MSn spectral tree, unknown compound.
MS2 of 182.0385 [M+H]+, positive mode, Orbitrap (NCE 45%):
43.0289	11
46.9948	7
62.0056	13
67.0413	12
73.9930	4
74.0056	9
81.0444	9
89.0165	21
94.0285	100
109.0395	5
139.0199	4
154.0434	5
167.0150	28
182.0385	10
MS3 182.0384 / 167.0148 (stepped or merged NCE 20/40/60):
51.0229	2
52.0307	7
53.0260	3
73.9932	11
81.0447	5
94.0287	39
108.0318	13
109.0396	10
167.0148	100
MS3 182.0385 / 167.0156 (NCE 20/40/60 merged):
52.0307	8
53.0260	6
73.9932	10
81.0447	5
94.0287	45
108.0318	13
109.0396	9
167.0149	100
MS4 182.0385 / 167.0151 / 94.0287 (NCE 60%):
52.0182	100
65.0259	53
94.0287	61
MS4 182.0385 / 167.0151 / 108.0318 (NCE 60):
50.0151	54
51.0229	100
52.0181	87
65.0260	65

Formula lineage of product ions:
C7H8N3OS+, minus CH3 gives C6H5N3OS+, minus CHNS gives C5H4N2O+
Elemental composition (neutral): C7H7N3OS. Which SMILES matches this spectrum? CSc1n[nH]c(-c2ccco2)n1.
